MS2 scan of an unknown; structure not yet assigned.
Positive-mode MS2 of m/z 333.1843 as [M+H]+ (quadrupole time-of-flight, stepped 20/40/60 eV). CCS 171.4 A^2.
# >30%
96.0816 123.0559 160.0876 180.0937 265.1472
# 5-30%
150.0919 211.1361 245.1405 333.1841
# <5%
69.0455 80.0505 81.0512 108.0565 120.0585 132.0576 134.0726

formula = C16H21FN6O
smiles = c1(N2CC(F)CC2CN(C)C(=O)CCn2cccn2)cccnn1
